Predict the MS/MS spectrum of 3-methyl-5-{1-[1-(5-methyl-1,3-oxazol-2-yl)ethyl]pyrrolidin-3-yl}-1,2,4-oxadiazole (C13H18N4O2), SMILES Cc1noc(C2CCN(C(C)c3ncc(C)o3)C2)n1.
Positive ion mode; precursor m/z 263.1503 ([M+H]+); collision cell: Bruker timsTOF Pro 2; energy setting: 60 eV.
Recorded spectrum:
96.082 / 100
83.025 / 37
94.066 / 27
110.061 / 16
69.046 / 12
83.061 / 11
80.050 / 11
81.059 / 10
77.039 / 9
123.092 / 7
68.051 / 6
79.055 / 6
69.035 / 5
78.035 / 5
84.045 / 5
122.061 / 4
